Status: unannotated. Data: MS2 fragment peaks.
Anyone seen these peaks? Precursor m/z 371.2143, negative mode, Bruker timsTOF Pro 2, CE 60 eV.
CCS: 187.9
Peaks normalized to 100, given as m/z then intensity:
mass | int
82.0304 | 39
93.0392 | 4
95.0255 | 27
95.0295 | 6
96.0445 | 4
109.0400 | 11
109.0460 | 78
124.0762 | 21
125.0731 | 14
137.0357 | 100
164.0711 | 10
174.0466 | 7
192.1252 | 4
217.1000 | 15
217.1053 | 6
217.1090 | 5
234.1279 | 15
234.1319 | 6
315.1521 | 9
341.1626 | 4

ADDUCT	[M-H]-
FORMULA	C22H29FN2O2
SMILES	O=C1CCC(NC(=O)C2(Cc3cccc(F)c3)CCCCC2)C2(CCC2)N1
NAME	1-[(3-fluorophenyl)methyl]-N-{6-oxo-5-azaspiro[3.5]nonan-9-yl}cyclohexane-1-carboxamide
